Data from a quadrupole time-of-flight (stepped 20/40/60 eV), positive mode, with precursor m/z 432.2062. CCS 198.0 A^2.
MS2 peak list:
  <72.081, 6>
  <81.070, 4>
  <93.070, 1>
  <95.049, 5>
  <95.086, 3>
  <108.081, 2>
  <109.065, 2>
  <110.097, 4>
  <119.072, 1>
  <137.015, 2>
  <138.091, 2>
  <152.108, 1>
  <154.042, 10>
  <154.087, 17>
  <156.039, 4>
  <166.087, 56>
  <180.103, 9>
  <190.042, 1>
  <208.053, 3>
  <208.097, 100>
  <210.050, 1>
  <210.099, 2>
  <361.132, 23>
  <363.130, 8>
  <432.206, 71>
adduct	[M+H]+
neutral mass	431.1976
candidate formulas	C23H30ClN3O3 (+3.1 ppm), C18H36ClF2N3S2 (-4.2 ppm), C19H34N3O4PS (-4.3 ppm), C17H31F2NO9 (+5.2 ppm), C24H33NO2S2 (+8.5 ppm); 124 CHNOPSFCl formulas within 10 ppm
formula	C23H30ClN3O3
fragments	361.132 C19H22ClN2O3+, 208.097 C11H14NO3+, 180.103 C10H14NO2+, 166.087 C9H12NO2+, 154.087 C8H12NO2+, 154.042 C8H9ClN+, 95.049 C6H7O+, 72.081 C4H10N+
neutral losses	C4H9N (pyrrolidine) to 361.132
groups	amide, imide, tertiary amine, benzene ring, pyrrolidine, aryl chloride
smiles	O=C(CCN1C(=O)C2CCCCC2C1=O)NCC(c1ccccc1Cl)N1CCCC1
